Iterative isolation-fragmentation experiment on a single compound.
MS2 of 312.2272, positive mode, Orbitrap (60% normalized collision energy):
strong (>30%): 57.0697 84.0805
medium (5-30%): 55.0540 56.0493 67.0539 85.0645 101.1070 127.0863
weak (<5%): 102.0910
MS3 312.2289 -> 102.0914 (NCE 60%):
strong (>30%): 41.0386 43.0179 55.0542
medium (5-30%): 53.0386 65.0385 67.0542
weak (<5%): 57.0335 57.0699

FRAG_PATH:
C16H30N3O3+ -(C11H18N2O2)-> C5H12NO+
1. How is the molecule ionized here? [M+H]+
2. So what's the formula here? C16H29N3O3
3. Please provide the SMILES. CC(C)CC(=O)N1CCC(NC(=O)NC2CCOCC2)CC1
